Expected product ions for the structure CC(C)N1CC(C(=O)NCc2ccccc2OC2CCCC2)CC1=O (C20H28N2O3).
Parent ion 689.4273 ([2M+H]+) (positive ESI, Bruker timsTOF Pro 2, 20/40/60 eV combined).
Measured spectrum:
ms2 <- data.frame(masses = c(107.050, 129.066, 171.113, 175.112, 183.113, 206.082, 277.155, 345.218, 689.428),
  heights = c(0.27, 0.04, 0.36, 0.15, 0.03, 0.05, 0.74, 1.00, 0.03),
  ann = c("C7H7O+", "C5H9N2O2+", "C8H15N2O2+", "C12H15O+", "C9H15N2O2+", "C11H12NO3+", "C15H21N2O3+", "C20H29N2O3+", NA))
CCS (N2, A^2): 263.3
